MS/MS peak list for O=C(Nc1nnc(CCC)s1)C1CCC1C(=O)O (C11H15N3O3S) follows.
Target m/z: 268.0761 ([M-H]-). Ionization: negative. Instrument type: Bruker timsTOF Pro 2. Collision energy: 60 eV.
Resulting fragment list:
strong [30-100%]: 95.0258 | medium [5-30%]: 72.9871	81.0356	121.0392	123.0550	125.0238 | weak [0-5%]: 71.0145	93.0093	96.9929	149.0346
